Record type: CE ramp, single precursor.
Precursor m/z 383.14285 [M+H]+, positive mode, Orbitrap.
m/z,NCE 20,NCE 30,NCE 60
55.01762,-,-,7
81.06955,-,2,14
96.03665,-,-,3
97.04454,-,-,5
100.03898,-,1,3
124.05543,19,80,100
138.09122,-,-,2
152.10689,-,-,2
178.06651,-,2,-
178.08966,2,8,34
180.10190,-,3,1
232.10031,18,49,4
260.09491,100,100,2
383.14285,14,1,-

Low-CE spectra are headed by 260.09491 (C11H18NO4S+); high-CE spectra are headed by 124.05543 (C7H7FN+).
Question: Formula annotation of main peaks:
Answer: 260.09491 C11H18NO4S+, 232.10031 C10H18NO3S+, 178.08966 C7H16NO2S+, 124.05543 C7H7FN+, 81.06955 C6H9+
Question: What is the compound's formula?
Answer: C18H23FN2O4S
Question: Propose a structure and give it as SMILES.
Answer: c1(N2CC(C(=O)N3CCCC(CS(C)(=O)=O)C3)CC2=O)cccc(F)c1
